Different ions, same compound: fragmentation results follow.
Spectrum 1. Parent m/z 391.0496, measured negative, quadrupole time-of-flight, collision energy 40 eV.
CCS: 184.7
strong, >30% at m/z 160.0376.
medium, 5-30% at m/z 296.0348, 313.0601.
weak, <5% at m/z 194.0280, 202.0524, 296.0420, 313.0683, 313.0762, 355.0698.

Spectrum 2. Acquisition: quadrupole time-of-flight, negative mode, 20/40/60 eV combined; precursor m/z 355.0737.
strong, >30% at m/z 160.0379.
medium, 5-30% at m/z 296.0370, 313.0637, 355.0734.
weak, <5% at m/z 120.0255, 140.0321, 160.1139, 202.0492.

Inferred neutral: 356.0802 from 391.0496 as [M+Cl]-; 356.0810 from 355.0737 as [M-H]-
Q: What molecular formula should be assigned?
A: C16H15F3N2O2S
Q: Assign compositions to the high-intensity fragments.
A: from the [M-H]- precursor, 313.0637 C14H12F3N2OS-, 296.0370 C14H9F3NOS-, 160.0379 C7H5F3N-, 120.0255 C7H3FN-
Q: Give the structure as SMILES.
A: CC(=O)NC(CC(=O)Nc1cccc(C(F)(F)F)c1)c1cccs1
Q: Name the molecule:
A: 3-acetamido-3-(thiophen-2-yl)-N-[3-(trifluoromethyl)phenyl]propanamide
